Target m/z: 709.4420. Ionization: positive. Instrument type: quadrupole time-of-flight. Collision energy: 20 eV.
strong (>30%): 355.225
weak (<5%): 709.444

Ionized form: [2M+H]+. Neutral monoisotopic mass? 354.2168. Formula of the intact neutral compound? C19H26N6O.
